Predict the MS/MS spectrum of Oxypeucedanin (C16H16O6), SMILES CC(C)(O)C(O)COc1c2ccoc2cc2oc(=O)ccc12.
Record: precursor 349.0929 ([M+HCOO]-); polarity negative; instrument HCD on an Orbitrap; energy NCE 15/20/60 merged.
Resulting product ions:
(44.9977 100)
(201.0184 21) <C11H5O4->
(247.0237 5)
(349.0919 3)
